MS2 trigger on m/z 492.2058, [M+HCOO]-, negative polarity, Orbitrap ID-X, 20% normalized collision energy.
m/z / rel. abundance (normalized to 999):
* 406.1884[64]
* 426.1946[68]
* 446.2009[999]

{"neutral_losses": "CH2O2 (formic acid from the adduct) to 446.2009", "formula": "C22H27F2N5O3", "rdbe": "11", "groups": "carboxylic acid, amide, pyridine", "smiles": "CC(F)(F)c1ccc(Cn2cc(CCNC(=O)C34CCC(C(=O)O)(CC3)CC4)nn2)nc1"}
